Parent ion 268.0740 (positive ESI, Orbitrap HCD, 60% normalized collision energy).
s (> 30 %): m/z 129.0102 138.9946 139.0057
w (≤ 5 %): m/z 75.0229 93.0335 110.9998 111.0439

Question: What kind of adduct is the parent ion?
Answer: [M+H]+
Question: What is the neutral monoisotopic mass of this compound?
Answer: 267.0662
Question: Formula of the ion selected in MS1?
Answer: C13H15ClNO3+
Question: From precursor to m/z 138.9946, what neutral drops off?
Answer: C6H11NO2
Question: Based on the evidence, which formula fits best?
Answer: C13H14ClNO3
Question: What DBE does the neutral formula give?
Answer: 7
Question: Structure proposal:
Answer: O=C(O)C1CCN(C(=O)c2ccc(Cl)cc2)CC1
